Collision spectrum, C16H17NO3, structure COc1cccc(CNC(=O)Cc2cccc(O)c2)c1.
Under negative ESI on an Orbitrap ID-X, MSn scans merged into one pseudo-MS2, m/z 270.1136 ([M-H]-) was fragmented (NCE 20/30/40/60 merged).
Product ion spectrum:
41.0031 (rel. 60) [C2HO-]
41.9984 (rel. 126) [CNO-]
65.0396 (rel. 178) [C5H5-]
67.0189 (rel. 35)
79.0553 (rel. 127) [C6H7-]
107.0502 (rel. 999) [C7H7O-]
148.0402 (rel. 70) [C8H6NO2-]
270.1136 (rel. 437) [C16H16NO3-]
